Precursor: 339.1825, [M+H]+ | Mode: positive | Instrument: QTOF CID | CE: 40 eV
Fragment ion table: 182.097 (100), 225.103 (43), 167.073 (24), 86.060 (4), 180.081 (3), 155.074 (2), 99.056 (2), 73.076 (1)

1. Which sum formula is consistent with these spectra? C19H22N4O2
2. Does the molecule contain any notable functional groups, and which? lactam, urea, benzene ring, pyridine
3. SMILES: c1ncccc1-c1ccc(C(C)NC(=O)N2CCNC(=O)CC2)cc1
